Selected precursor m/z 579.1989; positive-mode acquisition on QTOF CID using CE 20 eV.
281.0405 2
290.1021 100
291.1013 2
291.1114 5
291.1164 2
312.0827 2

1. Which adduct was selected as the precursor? [2M+H]+
2. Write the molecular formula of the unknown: C15H15NO5
3. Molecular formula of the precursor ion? C30H31N2O10+
4. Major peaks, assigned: 290.1021 C15H16NO5+
